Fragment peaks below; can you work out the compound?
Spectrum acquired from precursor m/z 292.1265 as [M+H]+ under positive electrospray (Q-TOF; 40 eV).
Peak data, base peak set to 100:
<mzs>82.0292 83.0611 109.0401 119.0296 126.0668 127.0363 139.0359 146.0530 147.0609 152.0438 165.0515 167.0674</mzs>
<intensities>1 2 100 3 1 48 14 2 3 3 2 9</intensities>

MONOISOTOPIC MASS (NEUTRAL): 291.1183. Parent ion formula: C15H16F2N3O+. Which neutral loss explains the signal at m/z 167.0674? C5H7N3O. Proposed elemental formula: C15H15F2N3O. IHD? 9. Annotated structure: Fc1cc(F)ccc1C1(CNC(=O)c2cnn(C)c2)CC1. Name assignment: N-{[1-(2,4-difluorophenyl)cyclopropyl]methyl}-1-methyl-1H-pyrazole-4-carboxamide.
